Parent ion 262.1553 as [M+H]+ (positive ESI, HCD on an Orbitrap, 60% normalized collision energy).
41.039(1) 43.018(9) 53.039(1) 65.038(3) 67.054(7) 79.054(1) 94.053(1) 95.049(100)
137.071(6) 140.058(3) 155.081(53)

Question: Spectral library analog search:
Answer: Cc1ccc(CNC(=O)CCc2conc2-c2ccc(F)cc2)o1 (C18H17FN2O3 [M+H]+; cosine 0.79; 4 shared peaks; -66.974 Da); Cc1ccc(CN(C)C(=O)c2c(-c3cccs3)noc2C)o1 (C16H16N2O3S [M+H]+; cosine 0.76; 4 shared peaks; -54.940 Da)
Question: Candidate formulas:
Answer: C14H19N3O2 (+1.1 ppm), C7H19N9S (-1.5 ppm), C11H20FN3O3 (-3.2 ppm), C9H20ClN7 (+4.4 ppm)
Question: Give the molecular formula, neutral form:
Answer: C14H19N3O2
Question: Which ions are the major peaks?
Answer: 137.071 C7H9N2O+, 95.049 C6H7O+, 67.054 C5H7+, 65.038 C5H5+, 43.018 C2H3O+
Question: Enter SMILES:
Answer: Cc1ccc(CN(C)C(=O)c2cc(C(C)C)[nH]n2)o1
